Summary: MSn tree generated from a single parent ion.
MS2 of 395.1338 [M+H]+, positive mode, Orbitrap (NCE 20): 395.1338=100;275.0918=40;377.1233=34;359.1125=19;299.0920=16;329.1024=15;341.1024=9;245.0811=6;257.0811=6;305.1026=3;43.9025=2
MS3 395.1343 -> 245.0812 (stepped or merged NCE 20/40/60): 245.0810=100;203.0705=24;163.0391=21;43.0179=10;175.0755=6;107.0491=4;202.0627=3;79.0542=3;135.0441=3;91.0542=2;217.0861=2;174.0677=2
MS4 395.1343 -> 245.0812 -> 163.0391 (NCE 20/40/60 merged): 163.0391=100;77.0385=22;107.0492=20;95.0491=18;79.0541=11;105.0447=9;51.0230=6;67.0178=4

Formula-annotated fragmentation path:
C19H23O9+ -(C5H10O5)-> C14H13O4+
Formula: C19H22O9
Name: Aloeresin B
Smiles: CC(=O)Cc1cc(=O)c2c(C)cc(O)c(C3OC(CO)C(O)C(O)C3O)c2o1
